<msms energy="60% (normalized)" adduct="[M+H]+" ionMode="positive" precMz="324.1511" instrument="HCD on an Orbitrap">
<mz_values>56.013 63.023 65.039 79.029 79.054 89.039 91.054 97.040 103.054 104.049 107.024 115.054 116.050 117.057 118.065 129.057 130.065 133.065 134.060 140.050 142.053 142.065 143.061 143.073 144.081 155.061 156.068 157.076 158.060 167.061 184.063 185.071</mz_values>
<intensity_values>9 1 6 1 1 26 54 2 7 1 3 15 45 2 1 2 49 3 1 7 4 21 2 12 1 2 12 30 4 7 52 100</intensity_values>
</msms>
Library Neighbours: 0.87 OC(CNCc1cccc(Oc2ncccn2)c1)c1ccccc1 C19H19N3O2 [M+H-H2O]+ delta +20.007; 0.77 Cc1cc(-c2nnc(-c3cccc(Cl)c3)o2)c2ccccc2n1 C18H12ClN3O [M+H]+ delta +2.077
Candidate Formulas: C19H18FN3O (+1.3 ppm), C11H25N5O2S2 (-3.5 ppm), C22H17N3 (+4.9 ppm); 19 CHNOPSFCl formulas within 5 ppm
Formula: C19H18FN3O
Class: Organic oxygen compounds > Organooxygen compounds > Ethers
Smiles: Fc1ccccc1CCNCc1cccc(Oc2ncccn2)c1
